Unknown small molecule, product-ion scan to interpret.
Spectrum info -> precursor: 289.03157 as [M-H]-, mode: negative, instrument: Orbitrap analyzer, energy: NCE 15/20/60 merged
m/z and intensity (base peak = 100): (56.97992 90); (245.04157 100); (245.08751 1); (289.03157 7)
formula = C10H14N2O4S2
groups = carboxylic acid, sulfonamide, piperidine, thiazole
smiles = CS(=O)(=O)N1CCC(c2ncc(C(=O)O)s2)CC1
